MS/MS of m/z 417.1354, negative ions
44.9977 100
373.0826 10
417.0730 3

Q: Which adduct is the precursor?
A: [M+HCOO]-
Q: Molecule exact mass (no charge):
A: 372.1368
Q: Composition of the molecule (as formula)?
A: C17H20N6O2S
Q: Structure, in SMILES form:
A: O=C(CCc1nc(-c2cccs2)no1)N1CCC(Cn2ccnn2)CC1
Q: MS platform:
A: Orbitrap ID-X
Q: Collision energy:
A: 15% (normalized)
